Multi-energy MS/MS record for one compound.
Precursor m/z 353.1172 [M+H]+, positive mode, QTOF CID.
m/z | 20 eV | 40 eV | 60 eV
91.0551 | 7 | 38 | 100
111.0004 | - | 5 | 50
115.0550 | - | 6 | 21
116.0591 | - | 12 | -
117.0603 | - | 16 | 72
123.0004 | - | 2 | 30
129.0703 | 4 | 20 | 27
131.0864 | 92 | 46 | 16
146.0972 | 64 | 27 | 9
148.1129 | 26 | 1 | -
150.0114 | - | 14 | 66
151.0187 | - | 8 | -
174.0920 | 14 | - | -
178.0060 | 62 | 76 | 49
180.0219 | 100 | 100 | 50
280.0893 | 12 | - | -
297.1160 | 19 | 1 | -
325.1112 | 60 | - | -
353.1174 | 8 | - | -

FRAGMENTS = 174.0920 C11H12NO+; 148.1129 C10H14N+; 146.0972 C10H12N+; 131.0864 C10H11+; 129.0703 C10H9+; 115.0550 C9H7+; 111.0004 C6H4Cl+; 91.0551 C7H7+
FORMULA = C19H17ClN4O
SMILES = O=C(c1cn(-c2cccc(Cl)c2)nn1)N1CCC(c2ccccc2)C1
